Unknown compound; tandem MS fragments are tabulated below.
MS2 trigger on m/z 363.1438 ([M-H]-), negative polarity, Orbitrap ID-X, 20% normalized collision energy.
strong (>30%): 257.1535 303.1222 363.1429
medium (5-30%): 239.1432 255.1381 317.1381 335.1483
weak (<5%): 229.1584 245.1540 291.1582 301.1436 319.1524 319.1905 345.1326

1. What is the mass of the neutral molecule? 364.1522
2. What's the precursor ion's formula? C19H23O7-
3. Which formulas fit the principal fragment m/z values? 335.1483 C18H23O6-; 317.1381 C18H21O5-; 303.1222 C17H19O5-; 257.1535 C17H21O2-; 239.1432 C17H19O-
4. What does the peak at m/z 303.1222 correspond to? C17H19O5-
5. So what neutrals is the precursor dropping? CO (carbon monoxide) to 335.1483, CH2O2 (formic acid (or H2O + CO)) to 317.1381
6. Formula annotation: C19H24O7
7. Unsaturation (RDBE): 8
8. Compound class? Prenol lipids / Diterpenoids
9. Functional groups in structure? carboxylic acid, lactone, alcohol
10. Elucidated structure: C=C1CC23CC1CCC2C12OC(=O)C(C)(C(O)C(O)C1O)C2C3C(=O)O
11. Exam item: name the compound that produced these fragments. Gibberellin A79
